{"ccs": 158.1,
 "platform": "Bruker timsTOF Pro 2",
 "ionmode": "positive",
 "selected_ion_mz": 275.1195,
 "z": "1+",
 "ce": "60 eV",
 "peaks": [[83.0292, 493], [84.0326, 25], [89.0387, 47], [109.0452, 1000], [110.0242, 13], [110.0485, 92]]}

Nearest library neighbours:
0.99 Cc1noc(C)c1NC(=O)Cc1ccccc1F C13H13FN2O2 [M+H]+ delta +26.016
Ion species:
[M+H]+
Monoisotopic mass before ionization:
274.1118
Which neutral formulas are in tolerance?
C10H18F4N2S (-1.7 ppm), C15H15FN2O2 (+1.7 ppm), C10H15F5N2O (+6.5 ppm), C10H21F2O4P (-8.5 ppm); 25 CHNOPSFCl formulas within 10 ppm
Formula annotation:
C15H15FN2O2
Assigned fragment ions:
109.0452 C7H6F+, 89.0387 C7H5+
Marker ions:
109.0452 = fluorobenzyl
Calculate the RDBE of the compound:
9
Structure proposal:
Cc1cc(C(=O)N(Cc2ccccc2F)C2CC2)no1
